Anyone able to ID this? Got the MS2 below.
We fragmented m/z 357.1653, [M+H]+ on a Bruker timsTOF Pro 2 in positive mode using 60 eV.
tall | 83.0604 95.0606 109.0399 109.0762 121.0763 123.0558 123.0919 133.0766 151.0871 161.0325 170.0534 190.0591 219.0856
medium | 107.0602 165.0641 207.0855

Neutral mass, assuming [M+H]+: 357.1653 - 1.0073 = 356.1580 Da.
Taking C15H19F3N6O from the 68 candidates at 10 ppm (+2.2 ppm error, RDBE 8).
Explaining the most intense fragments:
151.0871 C8H11N2O+, loss of C7H9F3N4
133.0766 C8H9N2+, loss of C7H11F3N4O
123.0919 C7H11N2+, loss of C8H9F3N4O
109.0399 C5H5N2O+, loss of C10H15F3N4
83.0604 C4H7N2+, loss of C11H13F3N4O
Fragments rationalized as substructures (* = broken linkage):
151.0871 *C1CCOC1c1nccn1C
109.0399 *OC(*)c1nccn1C
83.0604 *c1nccn1C
Formula C15H19F3N6O - structure CN(C)c1cc(C(F)(F)F)nc(NC2CCOC2c2nccn2C)n1.
Isomers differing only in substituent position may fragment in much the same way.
